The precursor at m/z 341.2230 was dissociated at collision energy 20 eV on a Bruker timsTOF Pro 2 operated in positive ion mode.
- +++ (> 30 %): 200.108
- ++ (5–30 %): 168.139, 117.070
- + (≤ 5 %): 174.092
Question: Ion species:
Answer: [M+H]+
Question: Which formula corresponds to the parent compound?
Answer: C21H28N2O2
Question: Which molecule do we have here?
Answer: N-[1-(4-ethyl-5-phenyl-1,3-oxazol-2-yl)ethyl]-octahydro-1-benzofuran-4-amine
Question: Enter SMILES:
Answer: CCc1nc(C(C)NC2CCCC3OCCC23)oc1-c1ccccc1
